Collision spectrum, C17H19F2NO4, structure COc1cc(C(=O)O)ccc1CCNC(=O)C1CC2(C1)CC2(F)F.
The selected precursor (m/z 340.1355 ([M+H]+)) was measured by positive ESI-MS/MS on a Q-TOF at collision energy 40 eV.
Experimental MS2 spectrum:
+++ (30-100%): 179.0711 / 161.0602 / 105.0705 / 97.0455. ++ (5-30%): 149.0604 / 135.0809 / 103.0551 / 77.0396.
CCS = 179.3
